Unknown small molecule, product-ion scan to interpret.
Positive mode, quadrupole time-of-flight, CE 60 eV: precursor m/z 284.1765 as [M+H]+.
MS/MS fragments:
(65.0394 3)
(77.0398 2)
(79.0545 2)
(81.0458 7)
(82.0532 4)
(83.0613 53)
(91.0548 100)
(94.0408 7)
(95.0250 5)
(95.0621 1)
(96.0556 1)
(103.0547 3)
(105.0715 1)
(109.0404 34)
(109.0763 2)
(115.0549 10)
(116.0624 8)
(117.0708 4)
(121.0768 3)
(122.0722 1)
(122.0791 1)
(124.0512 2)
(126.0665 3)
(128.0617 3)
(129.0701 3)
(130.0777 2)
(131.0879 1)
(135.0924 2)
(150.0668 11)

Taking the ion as [M+H]+, the neutral mass is 284.1765 - 1.0073 = 283.1692 Da.
10 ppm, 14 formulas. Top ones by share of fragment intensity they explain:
C14H22FN3O2 -1.3 ppm, 95%
C17H21N3O +2.7 ppm, 98%
C14H25N3OS -9.2 ppm, 92%
Assigned: C17H21N3O; ppm error +2.7; rings + double bonds 9.
Main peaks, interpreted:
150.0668 C7H8N3O+, loss of C10H14
115.0549 C9H7+, loss of C8H15N3O
109.0404 C5H5N2O+, loss of C12H17N
91.0548 C7H7+, loss of C10H15N3O; benzyl/tropylium
83.0613 C4H7N2+, loss of C13H15NO
Structural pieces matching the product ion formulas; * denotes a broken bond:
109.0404 *C(=O)c1ccnn1C
91.0548 *Cc1ccccc1
83.0613 *c1ccnn1C
Confirmed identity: N-[(1-benzylcyclobutyl)methyl]-1-methyl-1H-pyrazole-5-carboxamide, C17H21N3O, Cn1nccc1C(=O)NCC1(Cc2ccccc2)CCC1
